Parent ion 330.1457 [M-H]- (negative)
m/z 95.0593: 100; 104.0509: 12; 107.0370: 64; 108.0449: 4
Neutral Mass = 331.1532
Formula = C17H21N3O4
Fragments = 108.0449 C6H6NO-, 104.0509 C7H6N-
Smiles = n1c(C)cc(C)n1C(C)CC(=O)Nc1ccc(C(=O)O)cc1OC
Instrument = Bruker timsTOF Pro 2
Collision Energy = 60 eV
Ccs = 212.0
